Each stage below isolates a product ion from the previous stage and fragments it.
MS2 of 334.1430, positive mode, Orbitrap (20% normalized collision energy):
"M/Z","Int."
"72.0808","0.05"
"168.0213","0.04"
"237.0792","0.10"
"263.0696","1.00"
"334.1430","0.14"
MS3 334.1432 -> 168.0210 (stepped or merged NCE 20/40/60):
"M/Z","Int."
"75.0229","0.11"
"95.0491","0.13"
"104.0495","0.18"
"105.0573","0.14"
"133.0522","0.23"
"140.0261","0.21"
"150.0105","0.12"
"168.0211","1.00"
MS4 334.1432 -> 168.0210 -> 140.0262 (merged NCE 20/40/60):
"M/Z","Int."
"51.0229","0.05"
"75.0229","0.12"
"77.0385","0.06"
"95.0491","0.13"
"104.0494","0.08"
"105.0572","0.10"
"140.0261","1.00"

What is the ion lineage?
C16H21ClN5O+ -(C8H14N4)-> C8H7ClNO+ -(CO)-> C7H7ClN+
adduct: [M+H]+
formula: C16H20ClN5O
smiles: CCn1ncnc1CNc1ccc(Cl)cc1C(=O)N1CCCC1
